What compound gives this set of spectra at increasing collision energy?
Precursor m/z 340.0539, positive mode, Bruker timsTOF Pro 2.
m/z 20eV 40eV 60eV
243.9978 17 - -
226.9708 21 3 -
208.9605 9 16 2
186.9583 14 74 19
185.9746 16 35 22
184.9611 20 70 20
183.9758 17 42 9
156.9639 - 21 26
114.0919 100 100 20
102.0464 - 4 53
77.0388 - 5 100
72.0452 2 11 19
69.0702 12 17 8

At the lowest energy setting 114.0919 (C6H12NO+) is the base peak; at the highest, 77.0388 (C6H5+) is.
Adduct: [M+H]+
Formula: C15H18BrNO3
Smiles: CC1CC(C(=O)NC(CC(=O)O)c2ccc(Br)cc2)C1
